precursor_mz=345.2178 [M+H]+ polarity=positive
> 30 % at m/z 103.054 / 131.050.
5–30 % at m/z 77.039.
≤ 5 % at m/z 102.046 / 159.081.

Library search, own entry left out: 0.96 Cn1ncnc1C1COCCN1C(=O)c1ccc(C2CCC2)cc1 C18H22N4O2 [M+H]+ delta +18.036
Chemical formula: C20H28N2O3
Can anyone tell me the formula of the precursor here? C20H29N2O3+
Molecular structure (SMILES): C1CCC1c1ccc(C(=O)N2CCC(N(C)C(=O)OCC)CC2)cc1
Instrument: Bruker timsTOF Pro 2
Collision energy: 60 eV
CCS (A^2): 192.8
